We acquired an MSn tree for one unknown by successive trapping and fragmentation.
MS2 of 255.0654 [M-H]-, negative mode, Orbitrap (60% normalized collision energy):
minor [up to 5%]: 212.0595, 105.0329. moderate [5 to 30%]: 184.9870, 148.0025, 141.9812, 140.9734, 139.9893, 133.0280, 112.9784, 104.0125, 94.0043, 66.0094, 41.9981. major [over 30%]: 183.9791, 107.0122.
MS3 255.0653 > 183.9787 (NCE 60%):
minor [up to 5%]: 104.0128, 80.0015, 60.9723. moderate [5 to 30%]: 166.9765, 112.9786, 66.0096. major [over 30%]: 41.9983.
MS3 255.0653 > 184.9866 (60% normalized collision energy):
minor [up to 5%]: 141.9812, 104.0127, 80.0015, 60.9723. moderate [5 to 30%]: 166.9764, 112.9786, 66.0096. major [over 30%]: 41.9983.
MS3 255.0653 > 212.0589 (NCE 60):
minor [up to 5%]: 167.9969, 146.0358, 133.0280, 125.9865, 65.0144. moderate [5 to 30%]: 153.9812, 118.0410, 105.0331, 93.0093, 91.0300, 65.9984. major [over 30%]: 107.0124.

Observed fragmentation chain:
C10H12ClN4O2- -(C5H11)-> C5HClN4O2-
C10H12ClN4O2- -(C5H10)-> C5H2ClN4O2-
C10H12ClN4O2- -(CHNO)-> C9H11ClN3O-
- What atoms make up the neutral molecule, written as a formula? C10H13ClN4O2
- What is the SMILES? CCCCCn1c(=O)[nH]c(=O)c2[nH]c(Cl)nc21
